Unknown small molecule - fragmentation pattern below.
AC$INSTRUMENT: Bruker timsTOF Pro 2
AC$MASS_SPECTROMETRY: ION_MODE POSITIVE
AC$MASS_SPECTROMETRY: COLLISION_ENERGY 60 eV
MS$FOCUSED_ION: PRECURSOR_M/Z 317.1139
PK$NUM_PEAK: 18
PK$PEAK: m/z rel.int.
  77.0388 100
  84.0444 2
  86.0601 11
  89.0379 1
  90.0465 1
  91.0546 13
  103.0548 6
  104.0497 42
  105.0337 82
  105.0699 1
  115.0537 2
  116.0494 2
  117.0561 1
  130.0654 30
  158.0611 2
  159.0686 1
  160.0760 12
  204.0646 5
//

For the [M+H]+ case the neutral comes to 317.1139 - 1.0073 = 316.1066 Da.
Candidates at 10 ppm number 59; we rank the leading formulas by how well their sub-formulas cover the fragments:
C12H12F4N6 +2.1 ppm, 100%
C16H16N2O5 +2.2 ppm, 100%
C9H14ClFN10 -2.9 ppm, 100%
C10H17N6O4P +5.5 ppm, 100%
C14H13FN6O2 -5.6 ppm, 100%
C16H16N2O5 and C12H12F4N6 tie on the fragments. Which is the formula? C16H16N2O5 (+2.2 ppm, RDBE 10).
Formulas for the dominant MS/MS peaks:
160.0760 C10H10NO+, loss of C6H7NO4
130.0654 C9H8N+, loss of C7H9NO5
86.0601 C4H8NO+, loss of C12H9NO4
77.0388 C6H5+, loss of C10H12N2O5; phenyl
Likely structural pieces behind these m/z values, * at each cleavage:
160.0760 *c1oc(-c2ccccc2)nc1C
86.0601 *C1COCCN1*
77.0388 *c1ccccc1
Taken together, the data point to Cc1nc(-c2ccccc2)oc1C(=O)N1CCOCC1C(=O)O (C16H16N2O5).
